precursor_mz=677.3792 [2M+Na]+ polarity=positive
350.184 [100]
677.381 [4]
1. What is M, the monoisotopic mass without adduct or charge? 327.1947
2. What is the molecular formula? C19H25N3O2
3. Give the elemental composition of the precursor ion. C38H50N6NaO4+
4. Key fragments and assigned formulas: 350.184 C19H25N3NaO2+
5. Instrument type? Bruker timsTOF Pro 2
6. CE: 20 eV
7. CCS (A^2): 278.6
